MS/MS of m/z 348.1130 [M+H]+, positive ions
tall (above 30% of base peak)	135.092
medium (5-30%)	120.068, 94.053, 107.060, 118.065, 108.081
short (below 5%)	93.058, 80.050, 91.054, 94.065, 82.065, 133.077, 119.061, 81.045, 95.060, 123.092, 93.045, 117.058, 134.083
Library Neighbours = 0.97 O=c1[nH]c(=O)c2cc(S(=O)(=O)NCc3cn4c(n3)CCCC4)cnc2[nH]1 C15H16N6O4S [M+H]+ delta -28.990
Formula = C15H17N5O3S
Fragments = 135.092 C8H11N2+; 120.068 C7H8N2+; 118.065 C8H8N+; 107.060 C6H7N2+; 94.053 C5H6N2+; 93.058 C6H7N+
Groups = sulfonamide, benzene ring, imidazole
Smiles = O=c1[nH]c2ccc(S(=O)(=O)NCc3cn4c(n3)CCCC4)cc2[nH]1
Instrument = Bruker timsTOF Pro 2
Collision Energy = 60 eV
Ccs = 187.1
